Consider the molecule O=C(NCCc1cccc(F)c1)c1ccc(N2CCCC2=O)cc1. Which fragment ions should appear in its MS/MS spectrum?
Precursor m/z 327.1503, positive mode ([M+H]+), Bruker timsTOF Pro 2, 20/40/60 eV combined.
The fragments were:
strong (>30%): 188.0712 327.1507
medium (5-30%): 77.0386 103.0546 123.0609 160.0763 162.0916
weak (<5%): 104.0528 120.0448 132.0446
